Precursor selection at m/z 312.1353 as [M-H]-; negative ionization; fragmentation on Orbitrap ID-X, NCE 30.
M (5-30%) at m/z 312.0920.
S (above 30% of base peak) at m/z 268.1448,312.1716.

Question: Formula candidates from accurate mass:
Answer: C17H19N3O3 (-0.2 ppm), C13H23F3NO2P (+2.3 ppm), C12H22F3N3OS (-3.2 ppm), C10H16FN9O2 (+4.7 ppm); 17 CHNOPSFCl formulas within 5 ppm
Question: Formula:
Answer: C17H19N3O3
Question: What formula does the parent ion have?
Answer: C17H18N3O3-
Question: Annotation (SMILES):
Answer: Cn1nc(C(=O)O)cc1C(=O)N1CCC(Cc2ccccc2)C1
